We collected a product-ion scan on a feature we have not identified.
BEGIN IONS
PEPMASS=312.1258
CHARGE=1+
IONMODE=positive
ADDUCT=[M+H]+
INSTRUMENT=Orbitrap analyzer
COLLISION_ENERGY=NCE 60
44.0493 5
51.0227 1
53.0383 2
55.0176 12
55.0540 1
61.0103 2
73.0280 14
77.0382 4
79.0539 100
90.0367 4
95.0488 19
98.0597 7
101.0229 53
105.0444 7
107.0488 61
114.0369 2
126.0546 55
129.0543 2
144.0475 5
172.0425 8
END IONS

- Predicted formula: C15H21NO4S
- Tentative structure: CCOC(=O)CCC(=O)N1CCSC(c2ccco2)CC1
